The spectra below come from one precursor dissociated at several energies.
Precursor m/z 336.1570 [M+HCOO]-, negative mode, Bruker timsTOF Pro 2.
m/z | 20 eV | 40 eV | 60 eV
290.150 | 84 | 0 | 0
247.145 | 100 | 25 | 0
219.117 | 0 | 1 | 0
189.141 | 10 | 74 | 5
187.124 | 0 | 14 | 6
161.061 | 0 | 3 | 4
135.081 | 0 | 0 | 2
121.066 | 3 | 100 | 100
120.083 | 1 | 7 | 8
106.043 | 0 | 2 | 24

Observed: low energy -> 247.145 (C14H19N2O2-) base peak; high energy -> 121.066 (C8H9O-) base peak.
{"fragments": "290.150 C15H20N3O3-, 247.145 C14H19N2O2-, 189.141 C12H17N2-, 187.124 C12H15N2-, 121.066 C8H9O-", "formula": "C15H21N3O3", "name": "3-[2-(4-ethylphenoxy)acetamido]pyrrolidine-1-carboxamide", "smiles": "C(Oc1ccc(CC)cc1)C(=O)NC1CCN(C(N)=O)C1"}
